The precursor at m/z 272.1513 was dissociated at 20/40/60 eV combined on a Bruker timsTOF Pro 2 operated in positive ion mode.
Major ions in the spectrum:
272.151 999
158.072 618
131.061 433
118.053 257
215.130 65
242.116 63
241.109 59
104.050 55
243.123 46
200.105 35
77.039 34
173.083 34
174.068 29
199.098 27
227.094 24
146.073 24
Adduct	[M+H]+
Formula	C14H17N5O
Smiles	CC(C)(CN)c1nc(Cn2cnc3ccccc32)no1
Name	2-{3-[(1H-1,3-benzodiazol-1-yl)methyl]-1,2,4-oxadiazol-5-yl}-2-methylpropan-1-amine
